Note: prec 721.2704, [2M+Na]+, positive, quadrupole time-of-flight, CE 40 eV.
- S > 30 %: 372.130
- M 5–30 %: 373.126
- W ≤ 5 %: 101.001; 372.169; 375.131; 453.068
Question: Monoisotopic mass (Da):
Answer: 349.1402
Question: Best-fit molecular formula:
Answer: C18H18F3N3O
